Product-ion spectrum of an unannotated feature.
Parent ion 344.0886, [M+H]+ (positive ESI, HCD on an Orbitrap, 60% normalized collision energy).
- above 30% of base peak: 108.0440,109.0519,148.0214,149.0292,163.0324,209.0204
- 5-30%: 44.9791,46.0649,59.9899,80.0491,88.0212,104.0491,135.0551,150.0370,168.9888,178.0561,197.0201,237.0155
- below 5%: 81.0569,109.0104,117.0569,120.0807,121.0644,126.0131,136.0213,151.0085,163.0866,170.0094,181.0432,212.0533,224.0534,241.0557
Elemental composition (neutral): C17H17N3OS2
Resolved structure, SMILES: CCNC(=S)Nc1ccc(OCc2nc3ccccc3s2)cc1
